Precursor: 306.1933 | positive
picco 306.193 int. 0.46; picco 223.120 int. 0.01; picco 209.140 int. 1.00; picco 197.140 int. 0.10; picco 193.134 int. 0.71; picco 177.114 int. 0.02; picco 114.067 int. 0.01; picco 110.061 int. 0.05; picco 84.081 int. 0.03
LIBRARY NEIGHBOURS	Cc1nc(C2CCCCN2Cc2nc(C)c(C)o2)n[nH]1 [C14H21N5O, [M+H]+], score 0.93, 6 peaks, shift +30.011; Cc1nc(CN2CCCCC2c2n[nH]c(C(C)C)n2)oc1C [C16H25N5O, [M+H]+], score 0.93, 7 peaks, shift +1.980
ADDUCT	[M+H]+
NEUTRAL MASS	305.1852
FORMULA	C15H23N5O2
SMILES	COCc1n[nH]c(C2CCCCN2Cc2nc(C)c(C)o2)n1
INSTRUMENT	Bruker timsTOF Pro 2
COLLISION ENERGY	20 eV
CCS	175.0
